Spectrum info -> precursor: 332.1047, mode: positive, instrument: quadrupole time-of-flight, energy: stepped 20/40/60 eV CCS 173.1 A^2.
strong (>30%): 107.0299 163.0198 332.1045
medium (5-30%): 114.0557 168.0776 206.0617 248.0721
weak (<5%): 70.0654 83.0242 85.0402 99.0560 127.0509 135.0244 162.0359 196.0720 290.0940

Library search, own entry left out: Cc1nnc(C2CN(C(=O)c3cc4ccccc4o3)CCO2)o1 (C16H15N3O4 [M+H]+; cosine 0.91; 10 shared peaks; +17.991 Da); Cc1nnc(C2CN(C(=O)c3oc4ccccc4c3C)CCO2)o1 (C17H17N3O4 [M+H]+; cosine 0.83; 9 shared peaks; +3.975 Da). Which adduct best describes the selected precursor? [M+H]+. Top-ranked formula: C16H14FN3O4. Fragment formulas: 206.0617 C11H9FNO2+, 163.0198 C9H4FO2+, 107.0299 C7H4F+. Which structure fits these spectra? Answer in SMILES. Cc1nnc(C2CN(C(=O)c3cc4cc(F)ccc4o3)CCO2)o1.
